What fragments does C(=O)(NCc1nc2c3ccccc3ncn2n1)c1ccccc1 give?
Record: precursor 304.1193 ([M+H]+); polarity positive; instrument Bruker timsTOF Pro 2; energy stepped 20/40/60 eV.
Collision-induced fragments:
| 77.039 | 48 | C6H5+
| 105.034 | 100 | C7H5O+
| 183.067 | 16 | C10H7N4+
| 286.109 | 6 | C17H12N5+
| 304.120 | 19 | C17H14N5O+
